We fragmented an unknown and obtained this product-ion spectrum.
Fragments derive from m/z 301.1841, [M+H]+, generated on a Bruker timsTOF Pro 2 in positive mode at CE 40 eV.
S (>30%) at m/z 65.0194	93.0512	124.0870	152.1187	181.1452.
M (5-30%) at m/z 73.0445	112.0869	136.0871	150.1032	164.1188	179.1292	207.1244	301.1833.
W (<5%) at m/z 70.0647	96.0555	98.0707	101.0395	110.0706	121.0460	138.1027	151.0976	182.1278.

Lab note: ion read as [M+H]+, so M = 301.1841 - 1.0073 = 300.1768 Da.
The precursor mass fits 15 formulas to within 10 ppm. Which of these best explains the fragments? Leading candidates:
C14H22F2N4O +2.2 ppm, 100%
C12H27F2N2O2P -3.3 ppm, 99%
C7H19F3N10 +7.3 ppm, 86%
Equal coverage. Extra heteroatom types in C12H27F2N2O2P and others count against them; C14H22F2N4O stands (+2.2 ppm, RDBE 5).
Candidate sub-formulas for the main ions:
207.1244 C10H15N4O+, loss of C4H8F2
181.1452 C9H17N4+, loss of C5H6F2O
179.1292 C9H15N4+, loss of C5H8F2O
164.1188 C9H14N3+, loss of C5H9F2NO
152.1187 C8H14N3+, loss of C6H9F2NO
136.0871 C7H10N3+, loss of C7H13F2NO
124.0870 C6H10N3+, loss of C8H13F2NO
112.0869 C5H10N3+, loss of C9H13F2NO
93.0512 C4H7F2+, loss of C10H16N4O
Substructure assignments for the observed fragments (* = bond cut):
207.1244 *C(=O)N1CCCC(c2nncn2CC)C1
181.1452 *N1CCCC(c2nncn2CC)C1
179.1292 *N1CCCC(c2nncn2CC)C1
164.1188 *CCCC(C*)c1nncn1CC
Hence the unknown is CCn1cnnc1C1CCCN(C(=O)C(C)(C)C(F)F)C1, corresponding to C14H22F2N4O.
